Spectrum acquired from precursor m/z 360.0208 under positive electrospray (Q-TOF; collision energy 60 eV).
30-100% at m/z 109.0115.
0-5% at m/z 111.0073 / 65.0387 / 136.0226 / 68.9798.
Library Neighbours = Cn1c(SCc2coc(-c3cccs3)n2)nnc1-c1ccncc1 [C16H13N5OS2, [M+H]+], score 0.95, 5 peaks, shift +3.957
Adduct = [M+H]+
Candidate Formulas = C9H9F4N5O2S2 (+0.4 ppm), C16H10ClN3O3S (+1.1 ppm), C13H6ClN7O4 (-9.6 ppm); 137 CHNOPSFCl formulas within 10 ppm
Formula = C16H10ClN3O3S
Precursor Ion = C16H11ClN3O3S+
Rdbe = 13
Smiles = O=c1onc(-c2ccccc2Cl)n1Cc1coc(-c2cccs2)n1
Name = 3-(2-chlorophenyl)-4-{[2-(thiophen-2-yl)-1,3-oxazol-4-yl]methyl}-4,5-dihydro-1,2,4-oxadiazol-5-one
